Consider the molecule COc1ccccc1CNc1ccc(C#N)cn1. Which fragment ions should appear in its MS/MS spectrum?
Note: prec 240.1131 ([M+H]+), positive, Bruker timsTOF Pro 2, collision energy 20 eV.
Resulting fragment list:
121.065=1.00
91.055=0.23
132.056=0.13
93.070=0.07
CCS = 155.6
